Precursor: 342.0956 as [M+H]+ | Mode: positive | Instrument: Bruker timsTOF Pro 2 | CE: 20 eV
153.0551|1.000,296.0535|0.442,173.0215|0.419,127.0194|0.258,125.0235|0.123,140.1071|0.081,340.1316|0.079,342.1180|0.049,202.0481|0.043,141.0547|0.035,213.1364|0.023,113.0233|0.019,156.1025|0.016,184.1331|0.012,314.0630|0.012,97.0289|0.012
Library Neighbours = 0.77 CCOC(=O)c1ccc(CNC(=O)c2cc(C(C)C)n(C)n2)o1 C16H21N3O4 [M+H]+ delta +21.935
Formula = C16H14F3NO4
Fragments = 296.0535 C14H9F3NO3+; 202.0481 C9H7F3NO+; 173.0215 C8H4F3O+; 153.0551 C8H9O3+; 141.0547 C7H9O3+; 125.0235 C6H5O3+
Neutral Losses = C2H6O (ethanol) to 296.0535
Groups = ester, amide, benzene ring, furan, trifluoromethyl
Smiles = C(F)(F)(F)c1ccccc1C(=O)NCc1ccc(C(=O)OCC)o1
